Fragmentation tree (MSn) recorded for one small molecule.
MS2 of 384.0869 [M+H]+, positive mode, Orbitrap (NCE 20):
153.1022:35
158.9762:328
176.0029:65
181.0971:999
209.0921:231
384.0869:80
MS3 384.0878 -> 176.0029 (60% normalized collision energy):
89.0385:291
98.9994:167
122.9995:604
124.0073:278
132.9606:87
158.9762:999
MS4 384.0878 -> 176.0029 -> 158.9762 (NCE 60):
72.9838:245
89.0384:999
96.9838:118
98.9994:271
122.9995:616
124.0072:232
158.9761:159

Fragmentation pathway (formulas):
C17H20Cl2N3O3+ -(C10H12N2O3)-> C7H8Cl2N+ -(H3N)-> C7H5Cl2+
{"formula": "C17H19Cl2N3O3", "smiles": "CC(C(=O)NCc1ccc(Cl)cc1Cl)N1C(=O)NC2(CCCC2)C1=O"}
